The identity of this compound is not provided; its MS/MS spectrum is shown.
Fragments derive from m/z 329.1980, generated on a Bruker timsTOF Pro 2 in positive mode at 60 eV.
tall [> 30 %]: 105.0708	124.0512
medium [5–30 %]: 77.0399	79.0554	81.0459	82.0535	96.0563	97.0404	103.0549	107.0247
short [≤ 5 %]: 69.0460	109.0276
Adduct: [M+H]+
Formula: C18H24N4O2
Smiles: Cc1ccccc1C(CC(C)C)NC(=O)C(=O)Nc1cnn(C)c1
